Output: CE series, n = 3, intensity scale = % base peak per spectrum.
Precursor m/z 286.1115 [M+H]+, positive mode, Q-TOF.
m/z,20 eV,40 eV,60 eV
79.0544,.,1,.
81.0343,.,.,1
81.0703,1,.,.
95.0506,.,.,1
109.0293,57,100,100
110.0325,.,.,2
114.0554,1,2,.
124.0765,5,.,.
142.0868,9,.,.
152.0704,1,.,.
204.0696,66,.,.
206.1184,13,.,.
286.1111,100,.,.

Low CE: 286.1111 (C13H20NO4S+) most intense. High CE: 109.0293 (C6H5O2+) most intense.
1. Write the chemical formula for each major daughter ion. 206.1184 C12H16NO2+, 204.0696 C8H14NO3S+, 109.0293 C6H5O2+
2. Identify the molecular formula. C13H19NO4S
3. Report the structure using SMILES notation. Cc1ccc(C(=O)N2CCCC(S(C)(=O)=O)CC2)o1
